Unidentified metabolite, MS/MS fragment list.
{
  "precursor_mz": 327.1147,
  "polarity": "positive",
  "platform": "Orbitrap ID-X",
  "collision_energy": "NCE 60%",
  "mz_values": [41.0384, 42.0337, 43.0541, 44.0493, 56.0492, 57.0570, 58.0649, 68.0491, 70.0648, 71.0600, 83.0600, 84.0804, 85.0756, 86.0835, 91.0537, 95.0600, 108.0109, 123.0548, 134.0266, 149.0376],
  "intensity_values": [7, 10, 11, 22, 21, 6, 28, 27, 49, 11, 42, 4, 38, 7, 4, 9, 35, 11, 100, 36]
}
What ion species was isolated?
[M+H]+
Monoisotopic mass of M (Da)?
326.1082
Precursor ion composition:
C10H23N4O4S2+
Main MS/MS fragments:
149.0376 C4H9N2O2S+, 134.0266 C4H8NO2S+, 108.0109 C2H6NO2S+, 85.0756 C4H9N2+, 83.0600 C4H7N2+, 70.0648 C4H8N+, 68.0491 C4H6N+, 58.0649 C3H8N+
Give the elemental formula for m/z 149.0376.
C4H9N2O2S+
What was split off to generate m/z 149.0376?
C6H14N2O2S
Structurally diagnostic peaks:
70.0648 = pyrrolinium (proline/pyrrolidine immonium)
Best-fit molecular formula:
C10H22N4O4S2
Note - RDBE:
2
What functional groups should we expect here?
sulfonamide; piperazine; pyrrolidine
Putative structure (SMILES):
CN(C)S(=O)(=O)N1CCN(S(=O)(=O)N2CCCC2)CC1
